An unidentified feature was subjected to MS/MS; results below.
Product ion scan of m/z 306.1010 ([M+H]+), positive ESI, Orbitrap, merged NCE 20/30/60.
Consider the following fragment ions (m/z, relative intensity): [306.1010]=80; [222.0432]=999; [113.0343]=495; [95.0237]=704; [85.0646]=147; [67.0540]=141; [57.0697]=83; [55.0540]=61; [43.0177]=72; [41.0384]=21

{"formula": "C15H16ClN3O2", "smiles": "O=C(Nc1cccc(Cl)c1)c1ccnn1C1CCOCC1"}
